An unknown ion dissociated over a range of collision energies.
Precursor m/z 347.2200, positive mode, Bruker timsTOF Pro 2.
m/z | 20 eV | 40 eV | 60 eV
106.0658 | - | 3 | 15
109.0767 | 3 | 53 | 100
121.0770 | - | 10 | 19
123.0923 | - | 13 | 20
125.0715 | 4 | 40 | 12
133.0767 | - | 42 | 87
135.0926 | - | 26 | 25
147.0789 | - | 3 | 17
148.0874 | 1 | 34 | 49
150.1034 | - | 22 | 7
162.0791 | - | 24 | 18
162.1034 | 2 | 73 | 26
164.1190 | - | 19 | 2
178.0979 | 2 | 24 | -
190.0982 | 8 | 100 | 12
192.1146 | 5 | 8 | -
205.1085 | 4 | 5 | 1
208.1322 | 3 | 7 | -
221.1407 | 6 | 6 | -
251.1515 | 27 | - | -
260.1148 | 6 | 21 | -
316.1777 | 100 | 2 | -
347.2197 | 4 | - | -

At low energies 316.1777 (C16H22N5O2+) dominates the spectrum; 109.0767 (C6H9N2+) does so at high energies.
Question: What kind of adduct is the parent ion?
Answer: [M+H]+
Question: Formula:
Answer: C17H26N6O2
Question: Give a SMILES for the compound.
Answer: CCCCc1noc(CNC2CC(=O)N(C)C2c2cnn(C)c2C)n1
